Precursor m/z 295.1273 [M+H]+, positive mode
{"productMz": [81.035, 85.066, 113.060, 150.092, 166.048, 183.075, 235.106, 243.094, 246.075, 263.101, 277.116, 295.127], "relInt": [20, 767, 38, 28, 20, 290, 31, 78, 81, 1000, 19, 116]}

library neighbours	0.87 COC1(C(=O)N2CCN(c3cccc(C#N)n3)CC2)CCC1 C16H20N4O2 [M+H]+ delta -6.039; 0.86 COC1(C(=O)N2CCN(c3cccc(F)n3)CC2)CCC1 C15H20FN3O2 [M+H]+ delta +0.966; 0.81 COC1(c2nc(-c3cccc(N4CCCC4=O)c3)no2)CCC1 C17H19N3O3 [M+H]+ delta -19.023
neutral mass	294.1191
formula	C12H17F3N2O3
name	(3S,4S)-1-(1-methoxycyclobutanecarbonyl)-4-(trifluoromethyl)pyrrolidine-3-carboxamide
smiles	COC1(C(=O)N2CC(C(N)=O)C(C(F)(F)F)C2)CCC1
instrument	Bruker timsTOF Pro 2
collision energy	20 eV
ccs	156.9
